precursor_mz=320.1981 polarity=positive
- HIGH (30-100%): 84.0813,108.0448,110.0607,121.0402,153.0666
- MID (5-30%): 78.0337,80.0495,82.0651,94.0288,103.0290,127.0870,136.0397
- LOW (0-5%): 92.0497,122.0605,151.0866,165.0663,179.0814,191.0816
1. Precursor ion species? [M+H]+
2. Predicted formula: C17H25N3O3
3. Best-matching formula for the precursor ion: C17H26N3O3+
4. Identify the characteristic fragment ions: 84.0813 = tetrahydropyridinium (piperidine type)
5. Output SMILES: O=C(NC1CCN(C(=O)CC(C)C)CC1)c1cccc(=O)n1C
6. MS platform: Bruker timsTOF Pro 2
7. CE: 60 eV
